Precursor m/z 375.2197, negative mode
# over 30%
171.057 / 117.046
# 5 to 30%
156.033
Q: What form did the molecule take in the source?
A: [M-H]-
Q: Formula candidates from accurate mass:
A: C23H28N4O (+1.8 ppm), C22H32O5 (+5.3 ppm), C16H25FN10 (+5.9 ppm), C13H31F3N6OS (+10.0 ppm); 38 CHNOPSFCl formulas within 10 ppm
Q: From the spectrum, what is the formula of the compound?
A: C23H28N4O
Q: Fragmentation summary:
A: 171.057 C10H7N2O-; 156.033 C9H4N2O-; 117.046 C7H5N2-
Q: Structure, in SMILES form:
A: CC(C(=O)Nc1cccc(C#N)c1)N(C)Cc1ccccc1N1CCCCC1
Q: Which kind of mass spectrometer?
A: Bruker timsTOF Pro 2
Q: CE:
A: 60 eV
Q: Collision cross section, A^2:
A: 196.3
